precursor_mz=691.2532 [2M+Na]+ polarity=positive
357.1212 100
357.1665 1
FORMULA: C20H18N2O3
PRECURSOR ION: C40H36N4NaO6+
FRAGMENTS: 357.1212 C20H18N2NaO3+
INSTRUMENT: Bruker timsTOF Pro 2
COLLISION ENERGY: 40 eV
CCS: 256.6
